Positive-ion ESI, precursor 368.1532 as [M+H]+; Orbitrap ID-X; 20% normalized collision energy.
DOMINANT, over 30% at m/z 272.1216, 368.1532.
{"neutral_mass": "367.1467", "candidate_formulas": "C18H23ClFN3O2 (-1.0 ppm), C19H21N5OS (-2.1 ppm), C15H24ClF2N3O3 (-4.1 ppm); 34 CHNOPSFCl formulas within 5 ppm", "formula": "C19H21N5OS", "precursor_ion": "C19H22N5OS+", "smiles": "c1cnc(OCC2CCN(c3ncnc4sc5c(c34)CCC5)CC2)cn1"}
